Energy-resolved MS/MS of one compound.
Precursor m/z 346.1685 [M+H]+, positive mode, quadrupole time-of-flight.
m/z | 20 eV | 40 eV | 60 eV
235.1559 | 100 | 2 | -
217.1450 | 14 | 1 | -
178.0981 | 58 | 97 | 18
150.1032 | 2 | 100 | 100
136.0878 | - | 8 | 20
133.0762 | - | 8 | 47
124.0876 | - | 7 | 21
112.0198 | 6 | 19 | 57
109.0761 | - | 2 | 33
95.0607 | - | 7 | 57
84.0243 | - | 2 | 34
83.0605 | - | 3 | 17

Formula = C17H20FN5O2
Smiles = N(C(=O)c1cc(F)c[nH]1)C1CCC(=O)N(C2CC2)C1c1ccnn1C
Name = N-[(2R,3R)-1-cyclopropyl-2-(1-methyl-1H-pyrazol-5-yl)-6-oxopiperidin-3-yl]-4-fluoro-1H-pyrrole-2-carboxamide
